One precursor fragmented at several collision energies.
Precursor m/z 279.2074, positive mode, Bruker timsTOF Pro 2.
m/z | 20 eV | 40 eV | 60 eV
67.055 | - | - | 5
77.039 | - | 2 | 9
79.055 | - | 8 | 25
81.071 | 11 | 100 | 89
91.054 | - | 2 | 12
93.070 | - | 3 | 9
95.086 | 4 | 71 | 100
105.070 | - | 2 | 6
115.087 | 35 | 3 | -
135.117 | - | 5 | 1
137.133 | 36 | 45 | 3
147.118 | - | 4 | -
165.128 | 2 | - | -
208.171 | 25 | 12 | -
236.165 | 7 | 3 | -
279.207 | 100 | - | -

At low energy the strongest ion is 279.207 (C16H27N2O2+), but at high energy 95.086 (C7H11+) outgrows it.
How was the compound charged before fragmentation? [M+H]+. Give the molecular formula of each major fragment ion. 208.171 C13H22NO+; 137.133 C10H17+; 115.087 C5H11N2O+; 95.086 C7H11+; 91.054 C7H7+; 81.071 C6H9+; 79.055 C6H7+. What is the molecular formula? C16H26N2O2. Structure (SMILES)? C12CCCCC1CCC(C(=O)N1CN(C)C(=O)C1C)C2. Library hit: 1-(decahydronaphthalene-2-carbonyl)-3,5-dimethylimidazolidin-4-one.
